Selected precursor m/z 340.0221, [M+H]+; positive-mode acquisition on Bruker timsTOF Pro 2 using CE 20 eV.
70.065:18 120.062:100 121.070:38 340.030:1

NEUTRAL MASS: 339.0144
FORMULA: C12H12ClF2NO4S
RDBE: 6
SMILES: FC(F)CN(C1CC1)S(=O)(=O)c1cc(Cl)cc(C(=O)O)c1
